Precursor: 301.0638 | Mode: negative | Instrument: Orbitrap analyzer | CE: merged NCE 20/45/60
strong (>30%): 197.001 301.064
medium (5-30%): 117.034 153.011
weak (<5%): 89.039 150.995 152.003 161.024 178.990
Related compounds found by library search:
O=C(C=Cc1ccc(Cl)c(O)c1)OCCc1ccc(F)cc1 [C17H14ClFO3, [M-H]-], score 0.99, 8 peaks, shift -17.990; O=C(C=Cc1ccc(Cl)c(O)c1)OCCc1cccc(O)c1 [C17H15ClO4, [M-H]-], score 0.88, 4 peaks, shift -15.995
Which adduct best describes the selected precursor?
[M-H]-
Anyone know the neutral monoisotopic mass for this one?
302.0710
Formula:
C17H15ClO3
Can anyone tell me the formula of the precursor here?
C17H14ClO3-
Proposed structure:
O=C(C=Cc1ccc(Cl)c(O)c1)OCCc1ccccc1
